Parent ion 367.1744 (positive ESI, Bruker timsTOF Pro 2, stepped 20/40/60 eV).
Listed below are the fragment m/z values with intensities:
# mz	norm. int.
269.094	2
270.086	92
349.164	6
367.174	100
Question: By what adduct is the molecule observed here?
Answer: [M+Na]+
Question: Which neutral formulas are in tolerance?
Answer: C18H24N4O3 (+1.0 ppm), C9H29N8O2PS (-5.8 ppm), C14H20N10O (+8.8 ppm); 43 CHNOPSFCl formulas within 10 ppm
Question: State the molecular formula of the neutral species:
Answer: C18H24N4O3
Question: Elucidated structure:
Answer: Cn1nc(C(=O)NC2CC=CCC2)c(O)c1C(=O)NC1CC=CCC1
